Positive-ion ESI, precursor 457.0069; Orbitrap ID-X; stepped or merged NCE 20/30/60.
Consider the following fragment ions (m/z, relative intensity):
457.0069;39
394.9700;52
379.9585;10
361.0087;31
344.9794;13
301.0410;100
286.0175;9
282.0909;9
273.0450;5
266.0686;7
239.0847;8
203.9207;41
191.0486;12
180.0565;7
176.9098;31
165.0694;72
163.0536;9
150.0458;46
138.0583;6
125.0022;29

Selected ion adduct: [M+H]+. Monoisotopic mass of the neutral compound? 456.0000. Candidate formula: C17H15BrClFN4O3. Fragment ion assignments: 394.9700 C15H10BrClFN4O+; 361.0087 C15H11BrFN4O+; 203.9207 C6H4BrClN+. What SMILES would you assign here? Cn1cnc2c(F)c(Nc3ccc(Br)cc3Cl)c(C(=O)NOCCO)cc21. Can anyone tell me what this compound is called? Selumetinib.
